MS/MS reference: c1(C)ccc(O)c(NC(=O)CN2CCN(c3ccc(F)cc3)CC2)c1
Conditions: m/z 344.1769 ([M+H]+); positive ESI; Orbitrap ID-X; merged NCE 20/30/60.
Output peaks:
193.113 100 = C11H14FN2+, 70.065 47 = C4H8N+, 344.176 46 = C19H23FN3O2+, 150.071 29 = C9H9FN+, 122.040 15 = C7H5FN+, 178.090 9 = C10H11FN2+, 42.034 4 = C2H4N+, 195.111 3
